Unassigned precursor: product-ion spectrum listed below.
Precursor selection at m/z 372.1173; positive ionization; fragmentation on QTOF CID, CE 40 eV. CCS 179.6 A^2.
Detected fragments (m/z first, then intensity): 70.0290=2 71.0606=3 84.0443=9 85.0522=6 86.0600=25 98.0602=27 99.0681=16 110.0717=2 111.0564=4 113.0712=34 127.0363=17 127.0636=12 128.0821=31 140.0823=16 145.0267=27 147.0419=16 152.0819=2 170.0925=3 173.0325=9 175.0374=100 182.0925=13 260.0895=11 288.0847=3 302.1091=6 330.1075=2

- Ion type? [M+H]+
- Exact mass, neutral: 371.1093
- State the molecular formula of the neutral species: C16H16F3N3O4
- Structure, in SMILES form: Cc1nc(C2CN(C(=O)COc3cccc(C(F)(F)F)c3)CCO2)no1
